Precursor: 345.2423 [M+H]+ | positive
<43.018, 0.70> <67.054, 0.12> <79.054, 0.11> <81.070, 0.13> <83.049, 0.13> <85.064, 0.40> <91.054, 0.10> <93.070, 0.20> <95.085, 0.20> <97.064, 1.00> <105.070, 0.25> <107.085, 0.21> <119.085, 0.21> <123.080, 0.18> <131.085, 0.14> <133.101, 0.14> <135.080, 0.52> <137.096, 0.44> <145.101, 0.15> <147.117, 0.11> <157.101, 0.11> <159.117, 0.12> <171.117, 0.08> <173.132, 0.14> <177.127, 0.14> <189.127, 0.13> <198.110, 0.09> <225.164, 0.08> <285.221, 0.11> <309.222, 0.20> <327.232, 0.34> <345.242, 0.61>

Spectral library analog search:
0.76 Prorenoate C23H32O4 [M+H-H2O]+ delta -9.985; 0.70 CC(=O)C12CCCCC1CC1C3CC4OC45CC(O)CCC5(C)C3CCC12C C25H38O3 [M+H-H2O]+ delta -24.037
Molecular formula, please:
C22H32O3
Fragmentation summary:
327.232 C22H31O2+; 137.096 C9H13O+; 135.080 C9H11O+; 107.085 C8H11+; 105.070 C8H9+; 97.064 C6H9O+; 85.064 C5H9O+; 43.018 C2H3O+
Ring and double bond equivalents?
7
State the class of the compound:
Steroids and steroid derivatives / Pregnane steroids
Proper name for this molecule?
medrysone
Deduced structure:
CC(=O)C1CCC2C3CC(C)C4=CC(=O)CCC4(C)C3C(O)CC12C
Which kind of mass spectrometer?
Orbitrap ID-X
Collision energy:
stepped or merged NCE 20/30/60
